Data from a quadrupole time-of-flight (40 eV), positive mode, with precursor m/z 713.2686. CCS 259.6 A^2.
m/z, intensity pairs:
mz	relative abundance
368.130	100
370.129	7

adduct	[2M+Na]+
formula	C19H23NO3S
